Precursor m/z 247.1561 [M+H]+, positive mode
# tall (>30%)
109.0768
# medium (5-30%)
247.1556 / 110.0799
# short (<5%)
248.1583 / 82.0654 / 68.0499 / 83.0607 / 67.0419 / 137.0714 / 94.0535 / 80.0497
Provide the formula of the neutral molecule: C13H18N4O. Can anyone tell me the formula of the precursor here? C13H19N4O+. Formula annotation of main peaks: 109.0768 C6H9N2+. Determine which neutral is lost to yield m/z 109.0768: C7H10N2O. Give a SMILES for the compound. CCC1(c2noc(C(C)c3cnn(C)c3)n2)CC1. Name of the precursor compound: 3-(1-ethylcyclopropyl)-5-[1-(1-methyl-1H-pyrazol-4-yl)ethyl]-1,2,4-oxadiazole. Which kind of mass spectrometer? Bruker timsTOF Pro 2. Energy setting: stepped 20/40/60 eV. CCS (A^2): 167.7.
